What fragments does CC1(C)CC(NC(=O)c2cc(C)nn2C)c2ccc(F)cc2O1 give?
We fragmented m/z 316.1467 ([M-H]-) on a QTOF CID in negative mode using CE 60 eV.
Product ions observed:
High (30-100%)	111.026	136.020
Mid (5-30%)	81.047	116.015	135.026
Low (0-5%)	95.062	109.010
CCS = 181.0
